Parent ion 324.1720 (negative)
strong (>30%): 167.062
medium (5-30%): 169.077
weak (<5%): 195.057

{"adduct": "[M-H]-", "formula": "C19H23N3O2", "fragments": "195.057 C12H7N2O-, 169.077 C11H9N2-, 167.062 C11H7N2-", "rdbe": "10", "groups": "urea, benzene ring, pyridine, morpholine", "smiles": "CC1CN(C(=O)Nc2cccnc2-c2ccccc2)CC(C)(C)O1", "instrument": "Bruker timsTOF Pro 2", "collision_energy": "60 eV", "ccs": "180.7"}
